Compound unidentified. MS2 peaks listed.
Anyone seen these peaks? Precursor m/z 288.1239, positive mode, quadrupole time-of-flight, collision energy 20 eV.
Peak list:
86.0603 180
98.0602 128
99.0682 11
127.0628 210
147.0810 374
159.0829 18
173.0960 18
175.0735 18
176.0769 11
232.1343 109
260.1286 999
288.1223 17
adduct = [M+H-NH3]+
neutral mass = 304.1423
precursor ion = C16H18NO4+
fragments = 260.1286 C15H18NO3+, 147.0810 C10H11O+, 127.0628 C6H9NO2+
neutral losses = CO (carbon monoxide) to 260.1286
formula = C16H20N2O4
rdbe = 8
groups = amide, benzene ring, morpholine
smiles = NC(=O)C1COCCN1C(=O)COc1ccc2c(c1)CCC2
name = 4-[2-(2,3-dihydro-1H-inden-5-yloxy)acetyl]morpholine-3-carboxamide
